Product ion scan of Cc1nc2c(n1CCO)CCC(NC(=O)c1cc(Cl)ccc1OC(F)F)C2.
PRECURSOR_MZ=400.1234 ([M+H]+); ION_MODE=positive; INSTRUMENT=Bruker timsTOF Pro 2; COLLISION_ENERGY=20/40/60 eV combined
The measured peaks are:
400.1239 / 100 "C18H21ClF2N3O3+"; 179.1187 / 73; 138.0920 / 24; 94.0654 / 12; 135.0921 / 10 "C8H11N2+"; 120.0812 / 8 "C8H10N+"; 118.0654 / 5 "C8H8N+"; 77.0389 / 5 "C6H5+"; 204.9865 / 4 "C8H4ClF2O2+"; 133.0765 / 4 "C8H9N2+"; 67.0546 / 3; 153.1028 / 3 "C8H13N2O+"; 156.9868 / 2; 109.0762 / 2 "C6H9N2+"
CCS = 189.3
